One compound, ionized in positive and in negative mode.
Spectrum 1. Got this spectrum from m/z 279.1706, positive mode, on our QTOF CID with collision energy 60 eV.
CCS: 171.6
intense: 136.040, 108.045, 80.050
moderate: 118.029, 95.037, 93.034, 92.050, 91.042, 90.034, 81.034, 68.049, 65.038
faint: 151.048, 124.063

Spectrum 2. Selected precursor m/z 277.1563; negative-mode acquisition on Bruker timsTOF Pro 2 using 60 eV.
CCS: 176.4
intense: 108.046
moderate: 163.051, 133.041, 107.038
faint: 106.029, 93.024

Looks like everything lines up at 278.1633 from 279.1706 as [M+H]+, 278.1636 from 277.1563 as [M-H]- neutral.
Question: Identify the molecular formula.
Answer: C15H22N2O3
Question: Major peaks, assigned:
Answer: from the [M-H]- precursor, 163.051 C8H7N2O2-; 133.041 C7H5N2O-; 108.046 C6H6NO-; 107.038 C6H5NO-; 93.024 C5H3NO-
Question: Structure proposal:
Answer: Cc1cc(=O)[nH]cc1C(=O)NCC1CCOC1C(C)C
